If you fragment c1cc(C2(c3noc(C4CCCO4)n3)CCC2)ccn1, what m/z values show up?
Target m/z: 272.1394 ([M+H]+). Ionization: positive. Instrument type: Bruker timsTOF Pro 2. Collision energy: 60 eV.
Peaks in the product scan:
strong (>30%): 131.061
medium (5-30%): 77.039 78.034 104.050 105.045
weak (<5%): 146.072 147.056
CCS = 170.2
